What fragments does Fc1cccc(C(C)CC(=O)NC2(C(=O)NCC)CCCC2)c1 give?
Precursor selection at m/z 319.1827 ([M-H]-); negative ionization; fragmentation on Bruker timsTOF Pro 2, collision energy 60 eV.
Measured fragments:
|MZ|I|
|---|---|
|155.1193|100|
|110.0612|58|
|138.0914|35|
|82.0666|23|
|80.0503|19|
|127.0889|11|
|138.0949|10|
|83.0519|8|
|148.0324|7|
|108.0455|5|
|80.0524|5|
|81.0352|4|
CCS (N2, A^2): 180.4
